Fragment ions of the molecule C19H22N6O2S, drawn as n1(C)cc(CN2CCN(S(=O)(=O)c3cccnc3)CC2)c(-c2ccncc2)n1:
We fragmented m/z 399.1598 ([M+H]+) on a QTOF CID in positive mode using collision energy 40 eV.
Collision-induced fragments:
# m/z (Th)	I(rel)	Ion
172.0875	100	C10H10N3+
174.1032	26	C10H12N3+
157.0671	5
80.0502	5	C5H6N+
131.0618	5	C8H7N2+
147.0921	5	C9H11N2+
145.0764	4	C9H9N2+
133.0764	3	C8H9N2+
CCS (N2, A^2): 189.7
